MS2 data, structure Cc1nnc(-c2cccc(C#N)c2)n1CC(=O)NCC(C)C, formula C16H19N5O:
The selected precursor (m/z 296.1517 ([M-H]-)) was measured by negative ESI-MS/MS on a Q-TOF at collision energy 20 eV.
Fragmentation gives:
127.031 8
155.062 5
182.059 7
183.067 2
197.083 100
296.150 5
